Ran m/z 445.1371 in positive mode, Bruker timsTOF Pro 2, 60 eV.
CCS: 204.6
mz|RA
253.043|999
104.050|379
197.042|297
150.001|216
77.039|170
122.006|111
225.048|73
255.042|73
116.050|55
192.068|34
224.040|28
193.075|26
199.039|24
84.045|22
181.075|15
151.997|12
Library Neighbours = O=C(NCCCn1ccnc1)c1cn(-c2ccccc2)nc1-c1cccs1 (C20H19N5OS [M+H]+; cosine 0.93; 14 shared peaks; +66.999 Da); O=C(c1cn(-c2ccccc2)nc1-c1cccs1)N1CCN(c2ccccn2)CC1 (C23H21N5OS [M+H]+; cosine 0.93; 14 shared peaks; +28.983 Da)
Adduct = [M+H]+
Formula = C21H24N4O3S2
Precursor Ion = C21H25N4O3S2+
Fragments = 253.043 C14H9N2OS+; 225.048 C13H9N2S+; 77.039 C6H5+
Diagnostic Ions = 77.039 = phenyl
Groups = amide, sulfonamide, benzene ring, piperidine, thiophene, pyrazole
Smiles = CS(=O)(=O)N1CCC(CNC(=O)c2cn(-c3ccccc3)nc2-c2cccs2)CC1
